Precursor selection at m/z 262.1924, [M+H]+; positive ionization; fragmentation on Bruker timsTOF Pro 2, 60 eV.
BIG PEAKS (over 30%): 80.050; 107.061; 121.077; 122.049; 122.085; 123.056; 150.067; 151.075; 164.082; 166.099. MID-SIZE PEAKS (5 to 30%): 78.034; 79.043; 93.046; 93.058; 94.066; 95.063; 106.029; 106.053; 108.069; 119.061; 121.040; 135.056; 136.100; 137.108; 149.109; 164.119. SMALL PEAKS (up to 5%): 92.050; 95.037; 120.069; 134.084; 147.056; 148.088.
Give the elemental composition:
C15H23N3O
Annotated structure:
c1cc(C(=O)N2C(C)CCC2(C)C)cc(N(C)C)n1
